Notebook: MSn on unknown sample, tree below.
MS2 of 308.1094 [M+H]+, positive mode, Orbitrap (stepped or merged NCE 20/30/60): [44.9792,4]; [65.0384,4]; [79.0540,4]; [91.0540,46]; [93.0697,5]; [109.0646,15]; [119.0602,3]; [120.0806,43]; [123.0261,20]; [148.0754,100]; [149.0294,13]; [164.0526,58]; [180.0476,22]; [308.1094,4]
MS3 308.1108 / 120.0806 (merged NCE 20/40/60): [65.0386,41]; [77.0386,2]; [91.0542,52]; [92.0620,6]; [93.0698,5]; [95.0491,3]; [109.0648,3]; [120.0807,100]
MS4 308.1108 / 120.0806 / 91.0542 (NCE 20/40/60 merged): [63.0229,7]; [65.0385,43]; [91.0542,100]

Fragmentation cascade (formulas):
C19H18NOS+, minus C11H8OS gives C8H10N+, minus CH3N gives C7H7+
{"formula": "C19H17NOS", "smiles": "Cc1cccc(N(C)C(=S)Oc2ccc3ccccc3c2)c1", "name": "tolnaftate"}
